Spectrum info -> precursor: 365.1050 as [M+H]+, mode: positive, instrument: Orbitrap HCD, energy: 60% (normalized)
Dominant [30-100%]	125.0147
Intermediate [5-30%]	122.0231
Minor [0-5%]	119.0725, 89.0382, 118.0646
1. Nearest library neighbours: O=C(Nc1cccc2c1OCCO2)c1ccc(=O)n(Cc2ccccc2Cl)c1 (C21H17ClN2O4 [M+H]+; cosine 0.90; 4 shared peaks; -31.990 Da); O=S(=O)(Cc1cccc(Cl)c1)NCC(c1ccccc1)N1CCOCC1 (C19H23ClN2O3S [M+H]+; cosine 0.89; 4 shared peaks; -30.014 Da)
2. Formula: C21H17ClN2O2
3. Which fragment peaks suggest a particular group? 125.0147 = chlorobenzyl
4. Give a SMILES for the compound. c12ccccc1CCN2C(=O)c1ccc(=O)n(Cc2ccccc2Cl)c1
